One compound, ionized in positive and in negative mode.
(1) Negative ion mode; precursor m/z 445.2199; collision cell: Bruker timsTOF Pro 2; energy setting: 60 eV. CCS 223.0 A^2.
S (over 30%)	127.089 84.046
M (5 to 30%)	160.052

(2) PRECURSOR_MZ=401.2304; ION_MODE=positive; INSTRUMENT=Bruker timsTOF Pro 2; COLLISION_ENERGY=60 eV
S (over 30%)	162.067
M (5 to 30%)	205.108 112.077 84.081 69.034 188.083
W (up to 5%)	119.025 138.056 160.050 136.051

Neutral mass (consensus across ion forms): 400.2217 from 445.2199 as [M+HCOO]-, 400.2231 from 401.2304 as [M+H]+
formula: C20H28N6O3
fragments: from the [M+H]+ precursor, 205.108 C10H13N4O+; 162.067 C8H8N3O+; 112.077 C6H10NO+; 84.081 C5H10N+; 69.034 C4H5O+
smiles: CC1CN(C(=O)Nc2ccc(N3CCN(C(=O)C4CC4)CC3)nc2)CC1C(N)=O
